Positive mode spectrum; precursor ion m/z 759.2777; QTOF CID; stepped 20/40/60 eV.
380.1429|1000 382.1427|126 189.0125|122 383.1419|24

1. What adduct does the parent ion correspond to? [2M+H]+
2. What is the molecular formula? C21H21N3O2S
3. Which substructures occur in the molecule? amide, methoxy, benzene ring, pyridine, piperidine, thiazole
4. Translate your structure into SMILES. COc1cccc(C2CCN(C(=O)c3cnc(-c4ccccn4)s3)CC2)c1
